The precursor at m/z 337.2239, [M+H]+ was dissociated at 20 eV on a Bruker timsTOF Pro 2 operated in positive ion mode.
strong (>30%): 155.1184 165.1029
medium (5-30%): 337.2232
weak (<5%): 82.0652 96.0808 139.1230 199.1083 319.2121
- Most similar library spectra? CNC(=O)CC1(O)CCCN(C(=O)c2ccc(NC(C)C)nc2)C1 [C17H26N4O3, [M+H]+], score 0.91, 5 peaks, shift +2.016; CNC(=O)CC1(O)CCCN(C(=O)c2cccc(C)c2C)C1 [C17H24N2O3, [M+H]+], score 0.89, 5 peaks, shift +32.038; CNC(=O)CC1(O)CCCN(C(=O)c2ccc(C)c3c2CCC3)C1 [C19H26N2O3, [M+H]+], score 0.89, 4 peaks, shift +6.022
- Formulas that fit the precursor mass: C17H28N4O3 (+1.4 ppm), C15H30F2N4S (+2.1 ppm), C10H25FN10O2 (+6.0 ppm); 19 CHNOPSFCl formulas within 10 ppm
- So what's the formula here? C17H28N4O3
- Structure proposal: CNC(=O)CC1(O)CCCN(C(=O)c2cn(C)nc2C(C)(C)C)C1
